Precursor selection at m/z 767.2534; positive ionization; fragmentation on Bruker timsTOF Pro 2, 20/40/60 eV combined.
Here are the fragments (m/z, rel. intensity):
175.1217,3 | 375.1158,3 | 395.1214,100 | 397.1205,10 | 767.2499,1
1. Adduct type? [2M+Na]+
2. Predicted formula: C17H22F2N2O3S
3. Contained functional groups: sulfone, benzene ring, imidazole
4. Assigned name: 1-butyl-2-{[2-(difluoromethoxy)phenyl]methanesulfonyl}-4,5-dimethyl-1H-imidazole
5. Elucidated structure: CCCCn1c(S(=O)(=O)Cc2ccccc2OC(F)F)nc(C)c1C
